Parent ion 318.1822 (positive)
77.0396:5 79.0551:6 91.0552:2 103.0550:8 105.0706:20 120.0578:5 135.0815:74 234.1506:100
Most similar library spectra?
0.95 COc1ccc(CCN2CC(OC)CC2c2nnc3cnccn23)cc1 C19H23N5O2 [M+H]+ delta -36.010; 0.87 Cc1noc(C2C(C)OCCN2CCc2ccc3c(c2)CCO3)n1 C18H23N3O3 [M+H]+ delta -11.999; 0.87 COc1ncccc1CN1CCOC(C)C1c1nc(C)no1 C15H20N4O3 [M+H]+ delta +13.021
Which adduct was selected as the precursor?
[M+H]+
Possible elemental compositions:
C14H24FN3O4 (-0.5 ppm), C17H23N3O3 (+3.1 ppm), C12H21F2N7O (-8.3 ppm), C14H24F5NO (-9.1 ppm); 23 CHNOPSFCl formulas within 10 ppm
Neutral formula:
C17H23N3O3
Identify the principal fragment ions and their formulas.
234.1506 C14H20NO2+; 135.0815 C9H11O+; 120.0578 C6H6N3+; 105.0706 C8H9+; 103.0550 C8H7+; 79.0551 C6H7+; 77.0396 C6H5+
SMILES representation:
COc1ccc(CCN2CCOC(C)C2c2nc(C)no2)cc1
Q: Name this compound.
(2R,3S)-4-[2-(4-methoxyphenyl)ethyl]-2-methyl-3-(3-methyl-1,2,4-oxadiazol-5-yl)morpholine
Which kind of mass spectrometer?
Bruker timsTOF Pro 2
CE:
stepped 20/40/60 eV
Collision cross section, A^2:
170.3
